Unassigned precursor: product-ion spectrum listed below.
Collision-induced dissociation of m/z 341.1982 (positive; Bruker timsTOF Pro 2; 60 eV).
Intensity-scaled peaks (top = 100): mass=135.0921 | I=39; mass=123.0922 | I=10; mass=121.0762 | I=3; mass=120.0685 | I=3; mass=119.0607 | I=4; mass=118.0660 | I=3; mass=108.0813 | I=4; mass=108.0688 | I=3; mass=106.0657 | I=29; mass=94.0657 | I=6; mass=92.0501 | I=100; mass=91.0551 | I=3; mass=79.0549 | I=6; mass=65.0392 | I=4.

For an [M+H]+ ion, the uncharged species has mass 341.1982 - 1.0073 = 340.1909 Da.
10 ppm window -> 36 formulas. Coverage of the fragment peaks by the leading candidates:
C12H24N10S +0.9 ppm, 100%
C19H24N4O2 +2.9 ppm, 100%
C14H25ClN8 +5.4 ppm, 100%
C24H24N2 -8.9 ppm, 100%
Coverage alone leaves C19H24N4O2 and C24H24N2 tied. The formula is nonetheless C19H24N4O2 (+2.9 ppm, RDBE 10).
Breaking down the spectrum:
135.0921 C8H11N2+, loss of C11H14N2O2
123.0922 C7H11N2+, loss of C12H14N2O2
120.0685 C7H8N2+, loss of C12H17N2O2
119.0607 C7H7N2+, loss of C12H18N2O2
108.0813 C7H10N+, loss of C12H15N3O2
106.0657 C7H8N+, loss of C12H17N3O2
94.0657 C6H8N+, loss of C13H17N3O2
92.0501 C6H6N+, loss of C13H19N3O2
79.0549 C6H7+, loss of C13H18N4O2
Proposed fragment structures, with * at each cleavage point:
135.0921 *Cc1cccnc1N(C)C
123.0922 *c1cccnc1N(C)C
120.0685 *c1cccnc1N(C)C
119.0607 *c1cccnc1N(C)C
Best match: CCC(=O)NC(C(=O)NCc1cccnc1N(C)C)c1ccccc1 [C19H24N4O2]
Positional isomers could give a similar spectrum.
